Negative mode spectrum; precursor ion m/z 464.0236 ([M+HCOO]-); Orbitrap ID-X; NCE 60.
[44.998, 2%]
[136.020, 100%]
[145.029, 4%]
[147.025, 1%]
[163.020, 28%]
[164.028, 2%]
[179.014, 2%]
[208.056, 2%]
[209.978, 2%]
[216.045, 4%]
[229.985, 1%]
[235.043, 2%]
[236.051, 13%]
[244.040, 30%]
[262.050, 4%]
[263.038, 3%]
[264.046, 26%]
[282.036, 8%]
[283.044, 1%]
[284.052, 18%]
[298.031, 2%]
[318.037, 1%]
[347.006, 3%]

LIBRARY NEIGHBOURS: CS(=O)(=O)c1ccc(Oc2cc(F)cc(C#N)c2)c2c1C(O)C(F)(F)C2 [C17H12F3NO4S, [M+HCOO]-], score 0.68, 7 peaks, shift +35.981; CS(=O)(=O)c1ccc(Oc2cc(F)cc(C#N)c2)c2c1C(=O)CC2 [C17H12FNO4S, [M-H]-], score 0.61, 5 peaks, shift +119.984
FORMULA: C17H10F5NO4S
CLASS: Organic oxygen compounds > Organooxygen compounds > Ethers
NAME: (Rac)-PT2399
SMILES: N#Cc1cc(F)cc(Oc2ccc(S(=O)(=O)C(F)F)c3c2CC(F)(F)C3O)c1
